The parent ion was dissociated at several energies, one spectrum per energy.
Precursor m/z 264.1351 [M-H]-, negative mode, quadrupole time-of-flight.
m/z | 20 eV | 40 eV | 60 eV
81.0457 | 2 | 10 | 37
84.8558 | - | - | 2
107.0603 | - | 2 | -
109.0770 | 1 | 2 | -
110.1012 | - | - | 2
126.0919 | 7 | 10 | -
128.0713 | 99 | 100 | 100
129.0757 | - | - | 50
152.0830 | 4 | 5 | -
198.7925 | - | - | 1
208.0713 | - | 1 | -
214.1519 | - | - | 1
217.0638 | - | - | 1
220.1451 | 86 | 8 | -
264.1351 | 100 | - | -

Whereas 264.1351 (C13H18N3O3-) is the most intense fragment under gentle conditions, 128.0713 (C6H10NO2-) prevails under harsh ones.
{"fragments": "220.1451 C12H18N3O-; 128.0713 C6H10NO2-; 126.0919 C7H12NO-; 81.0457 C4H5N2-", "formula": "C13H19N3O3", "smiles": "Cn1cc(CCC(=O)N2CCCC(C(=O)O)C2)cn1"}
